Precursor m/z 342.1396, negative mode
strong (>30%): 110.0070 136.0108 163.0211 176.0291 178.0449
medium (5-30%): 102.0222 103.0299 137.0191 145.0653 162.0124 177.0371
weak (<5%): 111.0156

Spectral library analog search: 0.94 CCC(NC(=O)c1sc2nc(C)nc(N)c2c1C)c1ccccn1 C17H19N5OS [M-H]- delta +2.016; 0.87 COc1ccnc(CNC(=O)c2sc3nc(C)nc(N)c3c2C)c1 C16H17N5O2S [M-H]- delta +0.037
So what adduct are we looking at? [M-H]-
Formulas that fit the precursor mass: C17H21N5OS (+0.6 ppm), C16H25NO5S (+4.5 ppm), C22H18FN3 (-4.7 ppm), C9H22FN7O4S (+9.0 ppm); 48 CHNOPSFCl formulas within 10 ppm
Molecular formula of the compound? C17H21N5OS
Canonical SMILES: CCCn1ccc(CNC(=O)c2sc3nc(C)nc(N)c3c2C)c1
Name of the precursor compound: 4-amino-2,5-dimethyl-N-[(1-propyl-1H-pyrrol-3-yl)methyl]thieno[2,3-d]pyrimidine-6-carboxamide
Instrument: Bruker timsTOF Pro 2
Which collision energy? 60 eV
Collision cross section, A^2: 191.2
